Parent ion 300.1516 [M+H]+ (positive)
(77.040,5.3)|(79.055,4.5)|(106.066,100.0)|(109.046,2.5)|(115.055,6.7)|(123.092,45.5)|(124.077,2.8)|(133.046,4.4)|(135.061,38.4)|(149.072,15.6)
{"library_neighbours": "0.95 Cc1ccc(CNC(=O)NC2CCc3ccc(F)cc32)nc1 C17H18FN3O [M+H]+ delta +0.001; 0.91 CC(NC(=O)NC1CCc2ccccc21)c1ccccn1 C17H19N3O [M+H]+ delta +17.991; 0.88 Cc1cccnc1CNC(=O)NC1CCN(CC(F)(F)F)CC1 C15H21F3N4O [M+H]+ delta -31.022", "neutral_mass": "299.1434", "formula": "C17H18FN3O", "smiles": "Cc1ccnc(CNC(=O)NC2CCc3ccc(F)cc32)c1", "instrument": "Bruker timsTOF Pro 2", "collision_energy": "40 eV", "ccs": "172.9"}
